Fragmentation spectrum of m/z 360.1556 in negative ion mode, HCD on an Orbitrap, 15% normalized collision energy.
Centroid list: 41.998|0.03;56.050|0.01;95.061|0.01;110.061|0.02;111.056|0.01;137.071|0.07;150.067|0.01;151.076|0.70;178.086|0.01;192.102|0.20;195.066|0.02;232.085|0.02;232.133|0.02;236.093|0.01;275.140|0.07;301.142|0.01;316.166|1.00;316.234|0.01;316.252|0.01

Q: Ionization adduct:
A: [M-H]-
Q: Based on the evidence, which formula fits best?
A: C18H23N3O5
Q: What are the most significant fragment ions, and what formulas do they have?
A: 316.166 C17H22N3O3-, 192.102 C11H14NO2-, 151.076 C9H11O2-, 137.071 C7H9N2O-
Q: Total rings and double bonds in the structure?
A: 9
Q: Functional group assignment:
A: carboxylic acid, methoxy, tertiary amine, benzene ring, piperidine
Q: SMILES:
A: COc1cc(OC)cc(C(C(=O)O)N2CCCC(c3nc(C)no3)C2)c1
